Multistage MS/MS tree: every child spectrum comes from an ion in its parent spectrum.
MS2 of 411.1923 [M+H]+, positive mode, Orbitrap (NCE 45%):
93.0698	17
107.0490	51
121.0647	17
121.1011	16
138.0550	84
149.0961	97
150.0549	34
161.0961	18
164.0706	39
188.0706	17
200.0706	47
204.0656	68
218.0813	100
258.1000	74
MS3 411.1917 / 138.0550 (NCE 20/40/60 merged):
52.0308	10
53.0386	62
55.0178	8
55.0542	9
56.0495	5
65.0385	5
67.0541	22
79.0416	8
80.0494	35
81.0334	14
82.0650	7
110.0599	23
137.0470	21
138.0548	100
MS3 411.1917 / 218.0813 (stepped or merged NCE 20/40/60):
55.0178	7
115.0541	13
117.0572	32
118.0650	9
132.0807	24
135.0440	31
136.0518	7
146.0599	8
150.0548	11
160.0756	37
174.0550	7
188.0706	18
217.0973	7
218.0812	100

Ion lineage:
C23H27N2O5+, minus C16H19NO3 gives C7H8NO2+
C23H27N2O5+, minus C11H15NO2 gives C12H12NO3+
What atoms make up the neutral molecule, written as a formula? C23H26N2O5
Suggested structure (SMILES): CC(C)c1ccc(OCC(=O)NCC2CC(=O)N(c3ccc4c(c3)OCO4)C2)cc1
